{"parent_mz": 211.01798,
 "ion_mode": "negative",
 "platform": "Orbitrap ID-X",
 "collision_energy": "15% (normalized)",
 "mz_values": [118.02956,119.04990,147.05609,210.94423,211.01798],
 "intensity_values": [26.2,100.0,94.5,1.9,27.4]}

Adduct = [M-H]-
Formula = C8H8N2O3S
Class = Organoheterocyclic compounds / Benzisoxazoles
Groups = sulfonamide; benzene ring
Smiles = NS(=O)(=O)Cc1noc2ccccc12
Name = zonisamide
